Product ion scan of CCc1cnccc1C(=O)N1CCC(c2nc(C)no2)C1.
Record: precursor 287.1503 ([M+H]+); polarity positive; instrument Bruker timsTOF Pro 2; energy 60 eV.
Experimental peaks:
m/z, intensité, attribution
134.0609, 27, C8H8NO+
119.0632, 3, 
118.0657, 7, C8H8N+
117.0579, 3, C8H7N+
116.0498, 2, C8H6N+
108.0814, 15, C7H10N+
106.0658, 100, C7H8N+
93.0582, 32, C6H7N+
92.0503, 4, C6H6N+
83.0253, 3, C3H3N2O+
80.0508, 6, C5H6N+
79.0552, 7, 
79.0424, 11, C5H5N+
78.0349, 16, C5H4N+
77.0396, 12, C6H5+
CCS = 170.7
